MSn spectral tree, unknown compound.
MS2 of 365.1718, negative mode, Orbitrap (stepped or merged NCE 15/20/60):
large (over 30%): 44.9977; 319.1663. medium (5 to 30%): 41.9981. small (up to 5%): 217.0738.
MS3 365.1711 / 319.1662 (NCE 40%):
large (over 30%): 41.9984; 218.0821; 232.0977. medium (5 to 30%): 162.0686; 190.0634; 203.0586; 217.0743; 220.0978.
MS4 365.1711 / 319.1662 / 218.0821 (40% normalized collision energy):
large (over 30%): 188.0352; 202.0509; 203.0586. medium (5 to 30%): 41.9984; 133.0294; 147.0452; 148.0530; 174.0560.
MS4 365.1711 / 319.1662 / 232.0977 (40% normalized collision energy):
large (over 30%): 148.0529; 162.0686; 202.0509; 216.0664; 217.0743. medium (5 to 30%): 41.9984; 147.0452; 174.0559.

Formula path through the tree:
C18H25N2O6-, minus CH2O2 gives C17H23N2O4-, minus C5H11NO gives C12H12NO3-
C18H25N2O6-, minus CH2O2 gives C17H23N2O4-, minus C4H9NO gives C13H14NO3-
Q: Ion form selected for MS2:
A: [M+HCOO]-
Q: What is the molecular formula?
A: C17H24N2O4
Q: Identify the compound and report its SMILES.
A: C=CCc1cc(C(=O)NCCCC(=O)NC)cc(OC)c1OC
